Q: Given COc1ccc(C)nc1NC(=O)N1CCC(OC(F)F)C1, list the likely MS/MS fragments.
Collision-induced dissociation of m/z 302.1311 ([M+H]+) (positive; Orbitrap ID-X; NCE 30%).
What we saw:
70.0651 19
116.0506 2
118.0663 2
138.0726 11
164.0520 3
165.0660 100
302.1314 13
